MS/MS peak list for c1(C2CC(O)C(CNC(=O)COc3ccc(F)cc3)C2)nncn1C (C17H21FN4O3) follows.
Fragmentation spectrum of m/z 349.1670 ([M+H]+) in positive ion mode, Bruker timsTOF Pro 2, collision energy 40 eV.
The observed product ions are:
84.0560 : 9% [C3H6N3+]
110.0717 : 18% [C5H8N3+]
125.0402 : 9% [C7H6FO+]
147.0797 : 11%
148.0875 : 23% [C8H10N3+]
160.0877 : 8%
162.1031 : 100% [C9H12N3+]
331.1567 : 10% [C17H20FN4O2+]
Ion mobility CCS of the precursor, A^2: 186.4
